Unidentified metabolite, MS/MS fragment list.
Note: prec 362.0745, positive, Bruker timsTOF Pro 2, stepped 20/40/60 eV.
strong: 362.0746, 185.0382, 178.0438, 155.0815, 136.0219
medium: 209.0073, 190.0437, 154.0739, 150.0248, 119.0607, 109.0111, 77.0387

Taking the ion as [M+H]+, the neutral mass is 362.0745 - 1.0073 = 361.0672 Da.
Candidate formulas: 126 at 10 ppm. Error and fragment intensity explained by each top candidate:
C9H14F3N5O5S +1.2 ppm, 100%
C15H15N5O2S2 +1.4 ppm, 100%
C12H16FN5O3S2 -1.8 ppm, 100%
C14H17ClFN3O3S +2.5 ppm, 100%
Rather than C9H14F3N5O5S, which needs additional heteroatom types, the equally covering C15H15N5O2S2 is selected (+1.4 ppm, RDBE 11).
Product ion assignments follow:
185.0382 C7H9N2O2S+, loss of C8H7N3S
178.0438 C8H8N3S+, loss of C7H8N2O2S
155.0815 C7H11N2O2+, loss of C8H5N3S2
77.0387 C6H5+, loss of C9H11N5O2S2; phenyl
Suggested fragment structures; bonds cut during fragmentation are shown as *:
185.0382 *SCc1cc(=O)n(C)c(=O)n1C
178.0438 *c1nnc(Nc2ccccc2)s1
155.0815 *Cc1cc(=O)n(C)c(=O)n1C
77.0387 *c1ccccc1
All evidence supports C15H15N5O2S2 with the connectivity c1ccccc1Nc1nnc(SCc2cc(=O)n(C)c(=O)n2C)s1.
